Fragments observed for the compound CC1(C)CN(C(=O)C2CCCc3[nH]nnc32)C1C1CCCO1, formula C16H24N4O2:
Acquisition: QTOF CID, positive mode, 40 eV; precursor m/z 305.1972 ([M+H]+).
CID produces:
* 79.054 7.6
* 93.071 17.4
* 94.066 100.0
* 96.081 8.7
* 97.065 33.9
* 121.102 7.3
* 122.060 19.2
* 122.072 33.7
* 138.128 71.6
* 139.112 61.3
* 150.067 89.1
* 156.139 99.6
* 179.093 9.5
CCS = 171.9
